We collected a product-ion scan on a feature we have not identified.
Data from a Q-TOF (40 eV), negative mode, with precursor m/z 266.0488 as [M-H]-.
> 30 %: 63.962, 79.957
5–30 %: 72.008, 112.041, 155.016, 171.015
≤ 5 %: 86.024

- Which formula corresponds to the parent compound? C12H13NO4S
- Structure, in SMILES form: C#CCN(CC(=O)O)S(=O)(=O)Cc1ccccc1
- Identified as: 2-[N-(prop-2-yn-1-yl)phenylmethanesulfonamido]acetic acid
